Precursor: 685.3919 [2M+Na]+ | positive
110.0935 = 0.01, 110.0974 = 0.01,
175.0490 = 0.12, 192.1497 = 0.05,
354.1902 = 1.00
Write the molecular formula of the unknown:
C17H25N5O2
Exercise: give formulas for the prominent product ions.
354.1902 C17H25N5NaO2+, 192.1497 C11H18N3+, 175.0490 C9H7N2O2+
Moieties:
amide, tertiary amine, piperidine, pyrazole
Proposed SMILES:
Cc1cnn(CC2CCCCN2CCC(=O)Nc2cc(C)on2)c1
Which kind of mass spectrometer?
Bruker timsTOF Pro 2
Collision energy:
stepped 20/40/60 eV
CCS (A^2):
273.1
